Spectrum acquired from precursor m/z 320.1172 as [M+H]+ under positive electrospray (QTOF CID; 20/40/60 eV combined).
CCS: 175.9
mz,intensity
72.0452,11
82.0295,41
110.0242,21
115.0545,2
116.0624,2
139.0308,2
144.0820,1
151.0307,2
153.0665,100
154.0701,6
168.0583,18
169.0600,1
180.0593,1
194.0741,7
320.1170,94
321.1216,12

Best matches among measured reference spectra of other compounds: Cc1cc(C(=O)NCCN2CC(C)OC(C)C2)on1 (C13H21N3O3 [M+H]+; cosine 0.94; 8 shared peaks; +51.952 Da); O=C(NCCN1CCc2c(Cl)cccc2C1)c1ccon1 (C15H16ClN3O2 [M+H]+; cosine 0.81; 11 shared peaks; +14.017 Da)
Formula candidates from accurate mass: C13H19ClFN3O3 (+0.1 ppm), C10H22FNO7S (-0.6 ppm), C8H20Cl2FN7O (+2.8 ppm), C16H18ClN3O2 (+3.7 ppm); 52 CHNOPSFCl formulas within 10 ppm
State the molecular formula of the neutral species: C16H18ClN3O2
Suggested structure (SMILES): Cc1cc(C(=O)NCCN2CCc3c(Cl)cccc3C2)on1
